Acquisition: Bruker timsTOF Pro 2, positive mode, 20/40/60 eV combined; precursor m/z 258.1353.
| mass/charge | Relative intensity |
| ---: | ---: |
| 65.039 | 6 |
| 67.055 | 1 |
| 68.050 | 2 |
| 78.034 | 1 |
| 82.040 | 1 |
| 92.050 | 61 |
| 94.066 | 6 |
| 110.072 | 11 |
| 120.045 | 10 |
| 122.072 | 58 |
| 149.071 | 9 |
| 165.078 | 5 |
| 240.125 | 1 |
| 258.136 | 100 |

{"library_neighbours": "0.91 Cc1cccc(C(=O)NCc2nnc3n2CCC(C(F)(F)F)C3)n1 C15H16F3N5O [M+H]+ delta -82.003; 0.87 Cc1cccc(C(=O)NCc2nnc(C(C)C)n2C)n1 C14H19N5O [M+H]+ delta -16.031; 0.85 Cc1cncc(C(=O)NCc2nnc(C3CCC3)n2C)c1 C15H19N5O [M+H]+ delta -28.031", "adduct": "[M+H]+", "candidate_formulas": "C13H15N5O (+1.4 ppm), C13H23NS2 (+3.2 ppm), C8H15F4N5 (+6.5 ppm); 12 CHNOPSFCl formulas within 10 ppm", "formula": "C13H15N5O", "rdbe": "9", "smiles": "Cc1cccc(C(=O)NCc2nnc3n2CCC3)n1"}
